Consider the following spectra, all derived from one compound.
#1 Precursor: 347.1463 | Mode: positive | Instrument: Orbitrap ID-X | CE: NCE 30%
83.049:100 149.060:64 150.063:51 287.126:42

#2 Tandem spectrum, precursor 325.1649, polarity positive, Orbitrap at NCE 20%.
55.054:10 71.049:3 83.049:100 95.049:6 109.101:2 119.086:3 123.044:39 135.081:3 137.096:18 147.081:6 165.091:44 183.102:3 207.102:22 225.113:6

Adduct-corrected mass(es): 324.1571 from 347.1463 as [M+Na]+, 324.1576 from 325.1649 as [M+H]+.
Question: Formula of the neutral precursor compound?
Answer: C17H24O6
Question: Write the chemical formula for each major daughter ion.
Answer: from the [M+Na]+ precursor, 287.126 C15H20NaO4+, 149.060 C9H9O2+, 83.049 C5H7O+
Question: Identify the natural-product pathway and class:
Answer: Terpenoids; Sesquiterpenoids
Question: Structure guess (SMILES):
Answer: CC=C(C)C(=O)OC1C=C(CO)C(=O)C(OC(C)=O)C1C(C)C
Question: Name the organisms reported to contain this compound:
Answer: Sphaeranthus suaveolens
